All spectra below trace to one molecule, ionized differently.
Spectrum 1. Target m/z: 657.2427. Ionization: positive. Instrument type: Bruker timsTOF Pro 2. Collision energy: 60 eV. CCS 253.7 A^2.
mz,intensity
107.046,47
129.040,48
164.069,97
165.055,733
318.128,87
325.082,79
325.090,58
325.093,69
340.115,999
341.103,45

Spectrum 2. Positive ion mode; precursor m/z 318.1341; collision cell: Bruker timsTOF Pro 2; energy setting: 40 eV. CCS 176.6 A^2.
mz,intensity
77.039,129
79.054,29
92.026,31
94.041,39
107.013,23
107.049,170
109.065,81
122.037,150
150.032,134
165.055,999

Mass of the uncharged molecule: 317.1267 from 657.2427 as [2M+Na]+, 317.1268 from 318.1341 as [M+H]+.
1. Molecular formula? C17H19NO5
2. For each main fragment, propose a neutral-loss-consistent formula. from the [M+H]+ precursor, 165.055 C9H9O3+; 122.037 C7H6O2+; 109.065 C7H9O+; 107.049 C7H7O+; 77.039 C6H5+
3. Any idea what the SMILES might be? COc1cc(NC(=O)c2cc(OC)ccc2OC)cc(OC)c1
